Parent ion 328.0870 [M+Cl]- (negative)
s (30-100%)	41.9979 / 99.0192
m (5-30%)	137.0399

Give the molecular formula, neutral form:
C14H16FN3O3
Which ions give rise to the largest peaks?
41.9979 CNO-
Lost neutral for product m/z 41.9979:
C13H16ClFN2O2
Anyone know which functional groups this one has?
alcohol, urea, benzene ring, aryl fluoride
Suggested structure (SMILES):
Cc1nocc1NC(=O)NCC(C)(O)c1ccc(F)cc1
Instrument:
Orbitrap ID-X
Collision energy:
NCE 60
